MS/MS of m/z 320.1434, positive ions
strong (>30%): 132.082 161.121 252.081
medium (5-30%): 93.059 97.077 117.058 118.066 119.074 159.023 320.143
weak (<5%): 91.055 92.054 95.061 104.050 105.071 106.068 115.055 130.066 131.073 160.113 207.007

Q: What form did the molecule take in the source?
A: [M+H]+
Q: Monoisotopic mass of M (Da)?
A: 319.1354
Q: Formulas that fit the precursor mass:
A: C13H22FN3O3S (-1.5 ppm), C16H21N3O2S (+2.1 ppm), C17H22NO3P (+7.5 ppm); 43 CHNOPSFCl formulas within 10 ppm
Q: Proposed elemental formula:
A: C16H21N3O2S
Q: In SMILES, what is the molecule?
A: Cc1nc(S(=O)(=O)N(c2ccccc2)C2CCCC2)cn1C
Q: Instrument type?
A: Bruker timsTOF Pro 2
Q: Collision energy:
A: 20/40/60 eV combined
Q: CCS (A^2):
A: 176.1
